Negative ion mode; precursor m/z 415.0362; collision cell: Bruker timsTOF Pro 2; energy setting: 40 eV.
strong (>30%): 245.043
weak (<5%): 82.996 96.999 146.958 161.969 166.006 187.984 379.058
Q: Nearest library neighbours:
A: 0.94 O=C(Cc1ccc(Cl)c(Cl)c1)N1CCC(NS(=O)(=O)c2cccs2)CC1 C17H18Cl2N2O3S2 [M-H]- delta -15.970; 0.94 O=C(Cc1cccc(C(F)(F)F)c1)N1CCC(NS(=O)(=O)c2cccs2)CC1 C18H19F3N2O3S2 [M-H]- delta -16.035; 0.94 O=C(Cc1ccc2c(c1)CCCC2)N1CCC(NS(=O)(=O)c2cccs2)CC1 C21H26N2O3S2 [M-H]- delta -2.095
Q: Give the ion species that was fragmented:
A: [M-H]-
Q: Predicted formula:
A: C17H18ClFN2O3S2
Q: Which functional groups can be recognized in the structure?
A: amide; sulfonamide; benzene ring; piperidine; thiophene; aryl fluoride; aryl chloride
Q: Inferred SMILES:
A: O=C(Cc1c(F)cccc1Cl)N1CCC(NS(=O)(=O)c2cccs2)CC1
